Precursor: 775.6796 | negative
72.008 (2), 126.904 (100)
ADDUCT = [M-H]-
FORMULA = C15H11I4NO4
CLASS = Organic acids and derivatives > Carboxylic acids and derivatives > Amino acids, peptides, and analogues
SMILES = NC(Cc1cc(I)c(Oc2cc(I)c(O)c(I)c2)c(I)c1)C(=O)O
NAME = L-thyroxine
REPORTED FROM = Homo sapiens
INSTRUMENT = Orbitrap ID-X
COLLISION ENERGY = 30% (normalized)
